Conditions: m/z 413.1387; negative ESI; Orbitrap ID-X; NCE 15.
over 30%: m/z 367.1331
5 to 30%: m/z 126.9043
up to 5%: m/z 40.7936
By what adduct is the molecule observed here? [M+HCOO]-. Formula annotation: C20H21ClN4O. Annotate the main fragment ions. 367.1331 C20H20ClN4O-. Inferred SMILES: Cc1ccc(Cl)cc1N1CCC(CNC(=O)c2c[nH]c3ncccc23)C1.
